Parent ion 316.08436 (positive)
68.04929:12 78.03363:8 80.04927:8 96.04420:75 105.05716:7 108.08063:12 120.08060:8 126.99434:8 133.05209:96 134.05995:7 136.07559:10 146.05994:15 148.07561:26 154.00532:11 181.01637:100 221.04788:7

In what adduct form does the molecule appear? [M+H]+. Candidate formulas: C13H18Cl2F3N (+0.8 ppm), C16H14ClN3O2 (-1.2 ppm), C17H9N5O2 (+4.6 ppm); 24 CHNOPSFCl formulas within 5 ppm. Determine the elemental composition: C16H14ClN3O2. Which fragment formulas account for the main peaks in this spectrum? 181.01637 C8H6ClN2O+, 154.00532 C7H5ClNO+, 148.07561 C9H10NO+, 146.05994 C9H8NO+, 136.07559 C8H10NO+, 108.08063 C7H10N+, 96.04420 C5H6NO+, 68.04929 C4H6N+. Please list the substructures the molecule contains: benzene ring; pyridine; aryl chloride. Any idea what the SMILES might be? Clc1ccc2oc(N3CC(COc4cccnc4)C3)nc2c1. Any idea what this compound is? 5-chloro-2-{3-[(pyridin-3-yloxy)methyl]azetidin-1-yl}-1,3-benzoxazole. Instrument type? Orbitrap ID-X. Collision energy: 60% (normalized).
